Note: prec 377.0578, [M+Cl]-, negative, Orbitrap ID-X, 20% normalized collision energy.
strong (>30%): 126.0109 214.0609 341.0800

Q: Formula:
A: C17H15ClN4O2
Q: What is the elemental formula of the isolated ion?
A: C17H15Cl2N4O2-
Q: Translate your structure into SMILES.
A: Cn1nc(CNC(=O)Nc2ccccc2Cl)c2ccccc2c1=O
